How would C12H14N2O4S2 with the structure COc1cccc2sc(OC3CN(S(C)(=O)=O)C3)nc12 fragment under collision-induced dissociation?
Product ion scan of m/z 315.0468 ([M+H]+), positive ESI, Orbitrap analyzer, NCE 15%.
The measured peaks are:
54.0338; 2 = C3H4N+
56.0494; 23 = C3H6N+
134.0268; 100 = C4H8NO2S+
180.0478; 2 = C9H10NOS+
182.0270; 10 = C8H8NO2S+
192.0477; 3 = C10H10NOS+
208.0427; 2 = C10H10NO2S+
220.0427; 6 = C11H10NO2S+
236.0615; 2 = C11H12N2O2S+
315.0467; 13 = C12H15N2O4S2+
